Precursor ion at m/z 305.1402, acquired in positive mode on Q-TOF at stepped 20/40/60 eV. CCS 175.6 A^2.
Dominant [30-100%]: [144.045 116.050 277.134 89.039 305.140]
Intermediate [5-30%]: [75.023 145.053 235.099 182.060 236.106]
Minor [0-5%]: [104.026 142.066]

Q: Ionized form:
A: [M+H]+
Q: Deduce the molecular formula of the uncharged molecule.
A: C18H16N4O
Q: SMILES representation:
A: n1ccn(-c2cccc(C(=O)N3CCc4c(C)cccc43)c2)n1
